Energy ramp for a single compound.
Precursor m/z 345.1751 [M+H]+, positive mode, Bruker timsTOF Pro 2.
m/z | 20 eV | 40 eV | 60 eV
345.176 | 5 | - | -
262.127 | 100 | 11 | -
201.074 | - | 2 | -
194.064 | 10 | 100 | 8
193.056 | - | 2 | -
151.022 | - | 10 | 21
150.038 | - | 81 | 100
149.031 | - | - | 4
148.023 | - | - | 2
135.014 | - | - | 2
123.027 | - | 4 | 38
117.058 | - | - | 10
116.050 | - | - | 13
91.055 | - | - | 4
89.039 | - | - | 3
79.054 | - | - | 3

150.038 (C8H8NS+) becomes the base peak at high energy, while 262.127 (C15H20NOS+) holds that role at low energy.
fragments: 262.127 C15H20NOS+, 194.064 C10H12NOS+, 151.022 C8H7OS+, 150.038 C8H8NS+, 123.027 C7H7S+, 117.058 C8H7N+, 116.050 C8H6N+
formula: C18H24N4OS
smiles: Cc1ccc(SC2CCCC2)c(C(=O)NCCn2cnnc2C)c1
